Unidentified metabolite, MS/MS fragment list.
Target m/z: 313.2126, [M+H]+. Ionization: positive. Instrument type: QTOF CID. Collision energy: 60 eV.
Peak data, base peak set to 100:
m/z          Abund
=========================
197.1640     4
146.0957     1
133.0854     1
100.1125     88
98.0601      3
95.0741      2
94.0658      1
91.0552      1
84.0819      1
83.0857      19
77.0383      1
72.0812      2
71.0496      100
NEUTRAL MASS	312.2049
PRECURSOR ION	C16H29N2O4+
FORMULA	C16H28N2O4
SMILES	C(NC(=O)C1CCCO1)C(C)(CCC)NC(=O)C1CCCO1
